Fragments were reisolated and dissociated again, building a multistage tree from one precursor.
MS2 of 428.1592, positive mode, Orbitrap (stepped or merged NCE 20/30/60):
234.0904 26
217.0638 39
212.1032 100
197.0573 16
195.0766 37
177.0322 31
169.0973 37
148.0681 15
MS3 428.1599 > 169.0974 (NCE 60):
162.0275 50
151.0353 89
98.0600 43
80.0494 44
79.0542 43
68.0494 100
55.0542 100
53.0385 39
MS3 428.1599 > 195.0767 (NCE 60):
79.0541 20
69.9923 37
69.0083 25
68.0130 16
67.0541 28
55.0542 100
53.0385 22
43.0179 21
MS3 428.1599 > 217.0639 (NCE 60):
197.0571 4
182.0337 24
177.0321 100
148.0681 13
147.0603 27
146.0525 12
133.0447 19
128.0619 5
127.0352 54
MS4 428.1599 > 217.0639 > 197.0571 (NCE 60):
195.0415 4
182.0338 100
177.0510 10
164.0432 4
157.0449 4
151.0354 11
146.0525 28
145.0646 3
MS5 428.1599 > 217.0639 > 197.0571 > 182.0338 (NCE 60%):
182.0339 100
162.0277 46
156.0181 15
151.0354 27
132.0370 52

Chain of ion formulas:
C20H22F4N3O3+ -(C12H9F4NO)-> C8H13N2O2+
C20H22F4N3O3+ -(C11H11F4N)-> C9H11N2O3+
C20H22F4N3O3+ -(C9H13N3O3)-> C11H9F4+ -(FH)-> C11H8F3+ -(CH3)-> C10H5F3+
- Ionization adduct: [M+H]+
- Formula: C20H21F4N3O3
- Inferred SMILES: O=C(NCC1(c2cc(F)cc(C(F)(F)F)c2)CC1)Nc1cc(C2CCOCC2)on1
